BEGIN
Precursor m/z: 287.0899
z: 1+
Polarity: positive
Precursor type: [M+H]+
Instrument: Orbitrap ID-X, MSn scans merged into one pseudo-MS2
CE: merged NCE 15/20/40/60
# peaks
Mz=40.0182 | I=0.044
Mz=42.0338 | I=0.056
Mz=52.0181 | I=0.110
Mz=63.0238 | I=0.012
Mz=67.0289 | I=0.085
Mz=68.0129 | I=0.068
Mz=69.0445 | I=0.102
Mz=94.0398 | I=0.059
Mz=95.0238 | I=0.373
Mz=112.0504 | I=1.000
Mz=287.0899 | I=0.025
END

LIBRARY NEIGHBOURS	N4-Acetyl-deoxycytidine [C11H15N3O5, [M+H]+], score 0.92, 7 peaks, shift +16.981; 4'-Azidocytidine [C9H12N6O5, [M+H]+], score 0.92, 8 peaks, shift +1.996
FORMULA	C9H11FN6O4
NAME	Azvudine
SMILES	[N-]=[N+]=NC1(CO)OC(n2ccc(N)nc2=O)C(F)C1O
